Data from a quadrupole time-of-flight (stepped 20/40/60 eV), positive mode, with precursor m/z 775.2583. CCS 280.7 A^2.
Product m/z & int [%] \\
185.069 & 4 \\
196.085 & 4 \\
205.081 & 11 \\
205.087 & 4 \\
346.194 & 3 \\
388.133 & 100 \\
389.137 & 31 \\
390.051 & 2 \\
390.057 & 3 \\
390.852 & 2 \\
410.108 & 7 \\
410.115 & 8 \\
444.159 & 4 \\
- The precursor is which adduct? [2M+H]+
- Write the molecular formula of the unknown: C19H21N3O4S
- Fragmentation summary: 388.133 C19H22N3O4S+
- Deduced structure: O(CC)c1ccc(-c2nnc(NS(=O)(=O)c3cccc(C(C)C)c3)o2)cc1
